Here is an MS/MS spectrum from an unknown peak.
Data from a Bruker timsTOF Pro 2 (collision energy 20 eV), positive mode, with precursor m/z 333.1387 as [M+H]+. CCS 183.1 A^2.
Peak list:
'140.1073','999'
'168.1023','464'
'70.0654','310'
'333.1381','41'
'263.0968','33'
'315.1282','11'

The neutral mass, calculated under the [M+H]+ assumption, is 333.1387 - 1.0073 = 332.1314 Da.
Elemental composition C16H20N4O2S (+2.2 ppm, RDBE 9), picked from 65 formulas within 10 ppm.
Key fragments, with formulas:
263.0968 C12H15N4OS+, loss of C4H6O
168.1023 C9H14NO2+, loss of C7H7N3S
140.1073 C8H14NO+, loss of C8H7N3OS
70.0654 C4H8N+, loss of C12H13N3O2S; pyrrolinium (proline/pyrrolidine immonium)
The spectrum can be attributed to 1-butanoyl-N-[3-(thiophen-2-yl)-1H-pyrazol-5-yl]pyrrolidine-2-carboxamide, C16H20N4O2S, CCCC(=O)N1CCCC1C(=O)Nc1cc(-c2cccs2)n[nH]1.
